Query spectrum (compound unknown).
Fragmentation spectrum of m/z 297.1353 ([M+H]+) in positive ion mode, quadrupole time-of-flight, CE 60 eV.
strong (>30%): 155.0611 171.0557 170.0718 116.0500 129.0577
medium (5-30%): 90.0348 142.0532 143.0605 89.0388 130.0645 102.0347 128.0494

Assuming [M+H]+, what neutral mass results? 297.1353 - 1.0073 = 296.1280 Da.
Accurate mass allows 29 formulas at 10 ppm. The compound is C16H16N4O2 (+2.4 ppm, 11 rings plus double bonds).
Assign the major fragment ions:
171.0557 C10H7N2O+, loss of C6H10N2O
155.0611 C10H7N2+, loss of C6H10N2O2
143.0605 C9H7N2+, loss of C7H10N2O2
142.0532 C9H6N2+, loss of C7H11N2O2
Fragment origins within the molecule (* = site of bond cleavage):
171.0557 *c1ccc(Oc2ncccn2)cc1
Matched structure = 2-{4-[5-(2-methylpropyl)-1,2,4-oxadiazol-3-yl]phenoxy}pyrimidine, C16H16N4O2, CC(C)Cc1nc(-c2ccc(Oc3ncccn3)cc2)no1
